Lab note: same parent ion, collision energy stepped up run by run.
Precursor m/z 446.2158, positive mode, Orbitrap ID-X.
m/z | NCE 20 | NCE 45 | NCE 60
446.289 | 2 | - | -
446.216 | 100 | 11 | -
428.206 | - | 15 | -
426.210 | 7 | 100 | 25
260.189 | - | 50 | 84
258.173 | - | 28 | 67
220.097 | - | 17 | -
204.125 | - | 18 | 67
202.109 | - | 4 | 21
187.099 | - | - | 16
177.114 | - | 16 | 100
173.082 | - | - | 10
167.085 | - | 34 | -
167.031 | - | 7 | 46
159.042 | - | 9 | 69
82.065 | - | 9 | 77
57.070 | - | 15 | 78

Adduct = [M+H]+
Fragments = 428.206 C23H25F3N5+; 426.210 C23H26F2N5O+; 202.109 C10H12N5+; 167.031 C9H5F2O+; 159.042 C8H6F3+; 82.065 C5H8N+; 57.070 C4H9+
Formula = C23H26F3N5O
Smiles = CC(C)(C)c1ccc2nnc(C3CCN(C(=O)Cc4cccc(C(F)(F)F)c4)CC3)n2n1
